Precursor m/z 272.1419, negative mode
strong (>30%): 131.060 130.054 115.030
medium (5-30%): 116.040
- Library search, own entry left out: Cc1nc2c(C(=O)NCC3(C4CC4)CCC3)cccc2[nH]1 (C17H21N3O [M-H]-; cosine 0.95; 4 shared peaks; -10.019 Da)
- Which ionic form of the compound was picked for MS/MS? [M-H]-
- Possible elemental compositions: C12H20FN3O3 (+1.1 ppm), C15H19N3O2 (+5.3 ppm), C10H17F2N7 (-8.0 ppm), C10H20ClN7 (+8.4 ppm); 14 CHNOPSFCl formulas within 10 ppm
- Elemental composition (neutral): C15H19N3O2
- Parent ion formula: C15H18N3O2-
- Major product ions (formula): 131.060 C8H7N2-; 130.054 C8H6N2-; 116.040 C7H4N2-; 115.030 C7H3N2-
- Assigned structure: Cc1nc2c(C(=O)N3CCC(CO)CC3)cccc2[nH]1
- Exam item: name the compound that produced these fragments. [1-(2-methyl-1H-1,3-benzodiazole-4-carbonyl)piperidin-4-yl]methanol
- Instrument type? Bruker timsTOF Pro 2
- CE: 60 eV
- Collision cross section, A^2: 173.2
